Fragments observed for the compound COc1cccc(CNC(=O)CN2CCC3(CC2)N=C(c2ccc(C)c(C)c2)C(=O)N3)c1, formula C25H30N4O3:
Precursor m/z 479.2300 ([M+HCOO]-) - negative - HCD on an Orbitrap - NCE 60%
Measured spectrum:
(41.998 33) CNO-
(44.998 56)
(68.050 14) C4H6N-
(122.061 16) C7H8NO-
(130.066 12) C9H8N-
(148.040 35) C8H6NO2-
(164.071 14) C9H10NO2-
(178.087 11) C10H12NO2-
(179.082 10) C9H11N2O2-
(193.097 100) C10H13N2O2-
(199.087 12) C12H11N2O-
(200.095 9)
(205.097 34) C11H13N2O2-
(212.095 32)
(213.103 75) C13H13N2O-
(219.113 23) C12H15N2O2-
(221.129 11) C12H17N2O2-
(227.118 28) C14H15N2O-
(240.113 36) C14H14N3O-
(270.160 5) C16H20N3O-
